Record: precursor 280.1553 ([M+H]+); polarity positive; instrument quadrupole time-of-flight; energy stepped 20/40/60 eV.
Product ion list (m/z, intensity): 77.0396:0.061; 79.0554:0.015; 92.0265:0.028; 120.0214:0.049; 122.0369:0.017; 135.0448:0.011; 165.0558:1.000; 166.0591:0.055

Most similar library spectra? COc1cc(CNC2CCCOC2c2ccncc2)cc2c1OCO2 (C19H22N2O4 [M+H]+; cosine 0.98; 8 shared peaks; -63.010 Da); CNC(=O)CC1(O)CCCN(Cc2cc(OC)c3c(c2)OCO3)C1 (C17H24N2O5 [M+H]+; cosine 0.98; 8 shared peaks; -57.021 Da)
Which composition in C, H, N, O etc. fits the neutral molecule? C15H21NO4
How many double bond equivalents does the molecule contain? 6
Report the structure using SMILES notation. COc1cc(CN2CC(C)OC(C)C2)cc2c1OCO2
Name: 4-[(7-methoxy-1,3-dioxaindan-5-yl)methyl]-2,6-dimethylmorpholine
